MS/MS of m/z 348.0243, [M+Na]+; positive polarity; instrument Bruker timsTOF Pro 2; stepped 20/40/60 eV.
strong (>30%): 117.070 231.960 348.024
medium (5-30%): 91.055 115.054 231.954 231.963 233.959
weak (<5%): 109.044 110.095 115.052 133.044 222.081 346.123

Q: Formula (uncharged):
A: C15H13ClFNO2S
Q: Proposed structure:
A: O=S(=O)(NC1CCc2ccccc21)c1ccc(Cl)cc1F
